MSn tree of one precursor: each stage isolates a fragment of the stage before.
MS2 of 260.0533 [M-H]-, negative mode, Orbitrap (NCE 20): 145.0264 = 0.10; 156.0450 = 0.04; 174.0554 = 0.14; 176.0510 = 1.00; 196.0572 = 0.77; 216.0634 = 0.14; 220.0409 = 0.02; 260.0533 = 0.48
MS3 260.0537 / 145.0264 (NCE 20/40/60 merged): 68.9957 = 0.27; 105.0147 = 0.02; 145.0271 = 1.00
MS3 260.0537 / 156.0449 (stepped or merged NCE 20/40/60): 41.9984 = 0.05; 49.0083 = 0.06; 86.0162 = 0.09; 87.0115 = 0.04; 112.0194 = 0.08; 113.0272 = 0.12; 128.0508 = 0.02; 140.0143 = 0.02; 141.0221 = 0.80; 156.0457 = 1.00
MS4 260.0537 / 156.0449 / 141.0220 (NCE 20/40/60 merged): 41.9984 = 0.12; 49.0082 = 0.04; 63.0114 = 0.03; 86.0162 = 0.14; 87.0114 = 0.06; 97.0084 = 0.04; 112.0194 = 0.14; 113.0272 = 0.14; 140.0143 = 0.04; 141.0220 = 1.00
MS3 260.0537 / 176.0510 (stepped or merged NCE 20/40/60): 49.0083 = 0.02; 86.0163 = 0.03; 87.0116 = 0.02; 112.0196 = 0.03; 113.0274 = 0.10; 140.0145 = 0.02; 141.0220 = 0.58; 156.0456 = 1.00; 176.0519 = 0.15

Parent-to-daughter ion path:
C11H9F3NO3-, minus C4H5NO3 gives C7H4F3-
C11H9F3NO3-, minus CH3F3O2 gives C10H6NO-, minus CH3 gives C9H3NO-
C11H9F3NO3-, minus CH2F2O2 gives C10H7FNO-
{"formula": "C11H10F3NO3", "smiles": "CN(CC(=O)O)C(=O)c1cccc(C(F)(F)F)c1", "name": "2-{N-methyl-1-[3-(trifluoromethyl)phenyl]formamido}acetic acid"}
